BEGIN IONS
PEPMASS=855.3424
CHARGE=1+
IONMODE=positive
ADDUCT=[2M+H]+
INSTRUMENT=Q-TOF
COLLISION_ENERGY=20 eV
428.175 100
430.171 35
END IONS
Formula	C23H26ClN3O3
